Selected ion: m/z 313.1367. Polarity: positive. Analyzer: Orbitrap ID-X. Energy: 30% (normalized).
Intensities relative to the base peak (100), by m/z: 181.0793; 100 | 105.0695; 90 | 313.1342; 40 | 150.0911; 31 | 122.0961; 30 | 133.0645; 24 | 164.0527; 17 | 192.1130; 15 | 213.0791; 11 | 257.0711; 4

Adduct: [M+H]+
Neutral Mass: 312.1296
Precursor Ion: C18H21N2OS+
Fragments: 181.0793 C9H13N2S+, 122.0961 C8H12N+, 105.0695 C8H9+
Formula: C18H20N2OS
Rdbe: 10
Groups: aniline nitrogen, thiol, benzene ring
Smiles: Cc1cccc(NC(S)=NC(=O)CCc2ccccc2)c1C
